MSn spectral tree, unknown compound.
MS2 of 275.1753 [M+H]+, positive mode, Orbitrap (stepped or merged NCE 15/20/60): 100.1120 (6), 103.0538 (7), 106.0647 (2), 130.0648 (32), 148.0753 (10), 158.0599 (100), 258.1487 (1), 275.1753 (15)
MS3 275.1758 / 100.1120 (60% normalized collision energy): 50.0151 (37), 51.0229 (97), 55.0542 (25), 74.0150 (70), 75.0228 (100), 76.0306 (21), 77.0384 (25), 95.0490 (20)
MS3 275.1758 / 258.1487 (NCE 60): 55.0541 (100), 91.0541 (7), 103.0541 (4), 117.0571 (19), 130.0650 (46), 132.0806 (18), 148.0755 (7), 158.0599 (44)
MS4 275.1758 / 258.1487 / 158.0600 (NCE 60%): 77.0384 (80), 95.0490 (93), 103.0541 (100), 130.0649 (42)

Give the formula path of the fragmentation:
C16H23N2O2+, minus C10H9NO2 gives C6H14N+
C16H23N2O2+, minus H3N gives C16H20NO2+, minus C6H12O gives C10H8NO+
Q: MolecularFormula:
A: C16H22N2O2
Q: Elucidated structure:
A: C(CO)(NC(=O)c1ccc2ccn(C)c2c1)C(C)CC
